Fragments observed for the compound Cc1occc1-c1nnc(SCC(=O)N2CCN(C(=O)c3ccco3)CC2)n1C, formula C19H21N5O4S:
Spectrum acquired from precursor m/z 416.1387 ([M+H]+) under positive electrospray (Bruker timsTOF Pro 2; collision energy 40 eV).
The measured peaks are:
DOMINANT [above 30% of base peak] | 163.0505 [C8H7N2O2+],236.0492
INTERMEDIATE [5-30%] | 107.0500,109.0290 [C6H5O2+],135.0556 [C7H7N2O+],164.0801 [C8H10N3O+],194.0386 [C8H8N3OS+]
MINOR [below 5%] | 95.0133 [C5H3O2+],122.0605 [C7H8NO+],138.0553 [C7H8NO2+],193.0982 [C10H13N2O2+],208.0544 [C9H10N3OS+]
CCS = 186.5
